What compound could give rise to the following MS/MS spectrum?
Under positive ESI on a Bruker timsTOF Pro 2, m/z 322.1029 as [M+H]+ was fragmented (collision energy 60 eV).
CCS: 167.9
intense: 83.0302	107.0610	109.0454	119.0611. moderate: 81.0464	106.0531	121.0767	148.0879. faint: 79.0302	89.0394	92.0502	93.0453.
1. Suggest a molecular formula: C15H16FN3O2S
2. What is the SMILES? Cc1cc(F)ccc1S(=O)(=O)N1CCC(c2cnccn2)C1
